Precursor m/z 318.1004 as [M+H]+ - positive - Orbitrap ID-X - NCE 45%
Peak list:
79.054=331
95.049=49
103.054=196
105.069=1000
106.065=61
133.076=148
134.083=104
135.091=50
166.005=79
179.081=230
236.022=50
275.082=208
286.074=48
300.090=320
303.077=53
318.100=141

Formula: C16H16ClN3O2
Smiles: COc1ccc(Cl)cc1NC(=O)c1cc2c(nn1)CCCC2
Name: N-(5-Chloro-2-methoxyphenyl)-5,6,7,8-tetrahydrocinnoline-3-carboxamide
